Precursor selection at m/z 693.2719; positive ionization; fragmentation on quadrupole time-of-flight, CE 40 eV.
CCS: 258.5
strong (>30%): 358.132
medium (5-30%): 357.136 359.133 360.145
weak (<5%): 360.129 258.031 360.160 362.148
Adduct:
[2M+Na]+
Assigned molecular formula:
C15H21N5O2S
Calculated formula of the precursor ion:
C30H42N10NaO4S2+
